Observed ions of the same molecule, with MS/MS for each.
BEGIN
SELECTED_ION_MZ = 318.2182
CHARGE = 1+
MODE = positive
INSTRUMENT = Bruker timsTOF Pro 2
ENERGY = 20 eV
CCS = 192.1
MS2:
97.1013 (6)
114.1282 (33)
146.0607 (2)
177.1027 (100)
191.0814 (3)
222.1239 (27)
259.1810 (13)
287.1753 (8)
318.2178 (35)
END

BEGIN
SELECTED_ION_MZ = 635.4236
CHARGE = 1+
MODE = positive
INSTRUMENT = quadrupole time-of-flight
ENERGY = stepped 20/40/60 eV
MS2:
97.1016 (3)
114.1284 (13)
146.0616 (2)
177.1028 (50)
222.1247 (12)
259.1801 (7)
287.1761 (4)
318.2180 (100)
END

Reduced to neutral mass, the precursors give 317.2109 from 318.2182 as [M+H]+; 317.2082 from 635.4236 as [2M+H]+.
Formula	C18H27N3O2
Fragments	from the [M+H]+ precursor, 287.1753 C17H23N2O2+, 259.1810 C16H23N2O+, 222.1239 C11H16N3O2+, 177.1027 C10H13N2O+, 114.1282 C7H16N+
Name	2-({4-[(methylcarbamoyl)methyl]phenyl}amino)-N-(2-methylcyclohexyl)acetamide
Smiles	CNC(=O)Cc1ccc(NCC(=O)NC2CCCCC2C)cc1
